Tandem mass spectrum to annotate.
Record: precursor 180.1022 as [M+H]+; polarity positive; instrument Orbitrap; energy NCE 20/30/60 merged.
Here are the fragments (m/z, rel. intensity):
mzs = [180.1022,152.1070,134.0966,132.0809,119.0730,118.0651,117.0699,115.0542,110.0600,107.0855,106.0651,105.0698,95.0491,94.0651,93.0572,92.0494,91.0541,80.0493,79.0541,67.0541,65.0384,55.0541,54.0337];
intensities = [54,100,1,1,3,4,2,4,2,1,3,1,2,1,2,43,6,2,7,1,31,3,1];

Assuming [M+H]+, what neutral mass results? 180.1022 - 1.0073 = 179.0949 Da.
Against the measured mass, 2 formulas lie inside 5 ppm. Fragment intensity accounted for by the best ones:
C10H13NO2 +1.6 ppm, 98%
C7H14FNO3 -4.7 ppm, 1%
m/z 152.1070 unexplained by C7H14FNO3; explained by C10H13NO2 as C9H14NO+.
The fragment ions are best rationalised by C10H13NO2 (delta +1.6 ppm, RDBE 5).
Assigned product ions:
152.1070 C9H14NO+, loss of carbon monoxide (CO)
118.0651 C8H8N+, loss of C2H6O2
115.0542 C9H7+, loss of CH7NO2
92.0494 C6H6N+, loss of C4H8O2
91.0541 C7H7+, loss of C3H7NO2
Cleavage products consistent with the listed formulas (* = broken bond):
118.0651 *CCCc1ccc(*)nc1
92.0494 *Cc1ccc(*)nc1
This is fusaric acid (C10H13NO2): CCCCc1ccc(C(=O)O)nc1
Metabolite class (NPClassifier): Alkaloids > Nicotinic acid alkaloids > Pyridine alkaloids
